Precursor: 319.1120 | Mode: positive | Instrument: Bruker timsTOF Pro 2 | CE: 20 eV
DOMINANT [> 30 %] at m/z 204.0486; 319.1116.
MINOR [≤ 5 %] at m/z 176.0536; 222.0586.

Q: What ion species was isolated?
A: [M+H]+
Q: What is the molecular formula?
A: C16H18N2O3S
Q: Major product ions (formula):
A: 204.0486 C11H10NOS+
Q: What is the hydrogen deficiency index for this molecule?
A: 9
Q: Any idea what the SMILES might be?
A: O=C(O)C1CCCN1C(=O)CCCc1nc2ccccc2s1
Q: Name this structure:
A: 1-[4-(1,3-benzothiazol-2-yl)butanoyl]pyrrolidine-2-carboxylic acid
